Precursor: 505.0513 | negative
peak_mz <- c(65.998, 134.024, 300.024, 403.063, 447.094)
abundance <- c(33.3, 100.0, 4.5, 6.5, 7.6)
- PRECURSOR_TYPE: [M+Cl]-
- Formulas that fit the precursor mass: C21H11FN10OS (-0.6 ppm), C20H12F6N4O3 (+1.1 ppm), C23H14F4N4OS (-1.2 ppm), C16H23FN2O9S2 (-2.1 ppm), C20H15F5N4O2S (-3.6 ppm); 225 CHNOPSFCl formulas within 5 ppm
- Which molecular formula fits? C20H12F6N4O3
- What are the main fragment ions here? 403.063 C16H9F6N4O2-, 134.024 C7H4NO2-, 65.998 C3NO-
- Identify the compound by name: Ceapin-A7
- Which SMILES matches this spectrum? O=C(Nc1cnn(Cc2ccc(C(F)(F)F)cc2C(F)(F)F)c1)c1cc(-c2ccco2)on1
- Which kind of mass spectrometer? Orbitrap ID-X
- Energy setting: merged NCE 15/20/60
